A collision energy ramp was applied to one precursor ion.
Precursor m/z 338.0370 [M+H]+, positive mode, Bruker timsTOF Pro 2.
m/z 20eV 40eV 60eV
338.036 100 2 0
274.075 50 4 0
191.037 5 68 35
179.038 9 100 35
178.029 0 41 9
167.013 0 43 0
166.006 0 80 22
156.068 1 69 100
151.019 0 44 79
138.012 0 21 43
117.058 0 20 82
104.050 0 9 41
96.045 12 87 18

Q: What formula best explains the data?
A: C14H12ClN3O3S
Q: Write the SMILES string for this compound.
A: Cc1cc(CS(=O)(=O)c2nccn2-c2cccc(Cl)c2)no1
